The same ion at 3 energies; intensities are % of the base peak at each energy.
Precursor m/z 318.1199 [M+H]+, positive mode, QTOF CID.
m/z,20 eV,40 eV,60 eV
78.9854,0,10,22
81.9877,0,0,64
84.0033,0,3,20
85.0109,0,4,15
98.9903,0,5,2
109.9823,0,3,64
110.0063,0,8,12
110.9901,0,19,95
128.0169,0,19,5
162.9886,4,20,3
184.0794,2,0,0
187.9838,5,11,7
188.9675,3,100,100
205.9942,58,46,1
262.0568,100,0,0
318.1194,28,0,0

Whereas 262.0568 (C10H16NO3S2+) is the most intense fragment under gentle conditions, 188.9675 (C6H5O3S2+) prevails under harsh ones.
{"fragments": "262.0568 C10H16NO3S2+; 205.9942 C6H8NO3S2+; 188.9675 C6H5O3S2+; 187.9838 C6H6NO2S2+; 162.9886 C5H7O2S2+; 110.9901 C5H3OS+; 109.9823 C5H2OS+; 85.0109 C4H5S+", "formula": "C14H23NO3S2", "smiles": "CCC(C)N(C(=O)c1cc(S(C)(=O)=O)cs1)C(C)CC"}
